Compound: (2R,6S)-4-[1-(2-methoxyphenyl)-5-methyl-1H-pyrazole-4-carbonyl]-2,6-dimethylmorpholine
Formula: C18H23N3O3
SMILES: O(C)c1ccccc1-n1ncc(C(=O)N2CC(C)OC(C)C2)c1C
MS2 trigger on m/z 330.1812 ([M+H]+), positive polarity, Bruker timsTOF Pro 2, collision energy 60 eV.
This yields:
mz        Intensity label
77.0394   21        C6H5+
92.0262   5         C4H2N3+
103.0423  5
117.0583  12
118.0605  8
133.0532  16
134.0605  10
143.0614  32        C9H7N2+
144.0685  24        C9H8N2+
145.0528  5
146.0603  8
148.0768  22
155.0612  5         C10H7N2+
160.0396  5
171.0561  12        C10H7N2O+
172.0638  100       C10H8N2O+
183.0561  29        C11H7N2O+
199.0513  6         C11H7N2O2+
200.0590  65        C11H8N2O2+
215.0823  15        C12H11N2O2+
